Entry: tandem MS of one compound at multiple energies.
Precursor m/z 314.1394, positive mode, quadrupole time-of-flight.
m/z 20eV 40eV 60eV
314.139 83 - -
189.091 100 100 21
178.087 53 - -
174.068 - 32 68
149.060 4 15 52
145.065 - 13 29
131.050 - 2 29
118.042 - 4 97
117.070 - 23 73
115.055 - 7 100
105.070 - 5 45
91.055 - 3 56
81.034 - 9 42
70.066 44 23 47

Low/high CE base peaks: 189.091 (C12H13O2+) / 115.055 (C9H7+).
1. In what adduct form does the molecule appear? [M+H]+
2. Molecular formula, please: C18H19NO4
3. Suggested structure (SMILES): O=C(Cc1ccoc1)N1CCCC1c1cccc2c1OCCO2
4. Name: 1-[2-(2,3-dihydro-1,4-benzodioxin-5-yl)pyrrolidin-1-yl]-2-(furan-3-yl)ethan-1-one
